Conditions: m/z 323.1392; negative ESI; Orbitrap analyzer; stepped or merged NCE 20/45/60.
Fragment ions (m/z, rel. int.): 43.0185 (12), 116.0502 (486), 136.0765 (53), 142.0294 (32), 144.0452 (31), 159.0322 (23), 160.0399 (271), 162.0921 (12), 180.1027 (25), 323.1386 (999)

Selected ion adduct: [M-H]-
Neutral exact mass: 324.1474
What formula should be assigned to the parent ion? C19H19N2O3-
For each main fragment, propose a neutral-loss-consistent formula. 160.0399 C9H6NO2-, 144.0452 C9H6NO-, 142.0294 C9H4NO-, 136.0765 C8H10NO-, 116.0502 C8H6N-
Can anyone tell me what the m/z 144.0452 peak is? C9H6NO-
Proposed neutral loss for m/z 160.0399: C10H13NO
Empirical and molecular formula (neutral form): C19H20N2O3
Rings/DBs: 11
Class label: Indolecarboxylic acids and derivatives
Identify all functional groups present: ester, ketone, tertiary amine, benzene ring, indole, piperidine
Please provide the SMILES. O=C(OC1CC2CC3CC(C1)N2CC3=O)c1c[nH]c2ccccc12
Name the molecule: dolasetron
